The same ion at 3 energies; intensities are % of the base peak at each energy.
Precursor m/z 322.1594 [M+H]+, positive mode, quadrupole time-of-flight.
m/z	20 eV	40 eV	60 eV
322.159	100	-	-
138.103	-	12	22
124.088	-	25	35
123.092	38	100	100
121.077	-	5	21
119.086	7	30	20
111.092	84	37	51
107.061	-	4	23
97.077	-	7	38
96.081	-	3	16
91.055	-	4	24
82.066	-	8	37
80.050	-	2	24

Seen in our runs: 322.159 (C16H24N3O2S+) tops the low-energy scan, 123.092 (C7H11N2+) tops the high-energy scan.
Determine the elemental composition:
C16H23N3O2S
Name:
2,4,6-trimethyl-N-[(1,3,5-trimethyl-1H-pyrazol-4-yl)methyl]benzene-1-sulfonamide
Tentative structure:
Cc1cc(C)c(S(=O)(=O)NCc2c(C)nn(C)c2C)c(C)c1
